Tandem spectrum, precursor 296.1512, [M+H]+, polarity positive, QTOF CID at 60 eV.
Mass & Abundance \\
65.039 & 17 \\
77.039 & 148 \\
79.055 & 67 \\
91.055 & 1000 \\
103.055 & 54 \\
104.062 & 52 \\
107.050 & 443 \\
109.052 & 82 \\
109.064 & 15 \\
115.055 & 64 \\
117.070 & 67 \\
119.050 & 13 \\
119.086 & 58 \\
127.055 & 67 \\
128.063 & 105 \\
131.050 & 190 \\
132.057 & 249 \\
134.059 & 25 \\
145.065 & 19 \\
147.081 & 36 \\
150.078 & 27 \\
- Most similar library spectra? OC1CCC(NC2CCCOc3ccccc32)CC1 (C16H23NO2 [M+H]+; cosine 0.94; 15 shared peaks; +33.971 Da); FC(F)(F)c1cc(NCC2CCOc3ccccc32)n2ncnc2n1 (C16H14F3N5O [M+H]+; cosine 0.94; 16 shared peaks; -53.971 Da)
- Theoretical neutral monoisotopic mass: 295.1433
- Formulas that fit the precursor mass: C13H26FNOS2 (-0.2 ppm), C16H17N5O (+2.1 ppm), C15H22ClN3O (-4.1 ppm), C10H22ClN5O3 (+9.5 ppm); 20 CHNOPSFCl formulas within 10 ppm
- Based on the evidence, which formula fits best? C16H17N5O
- Which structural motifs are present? benzene ring, pyrimidine
- Proposed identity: N-[(3,4-dihydro-2H-1-benzopyran-4-yl)methyl]-5-methyl-[1,2,4]triazolo[1,5-a]pyrimidin-7-amine
- Any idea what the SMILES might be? n1cnn2c(NCC3CCOc4ccccc43)cc(C)nc12
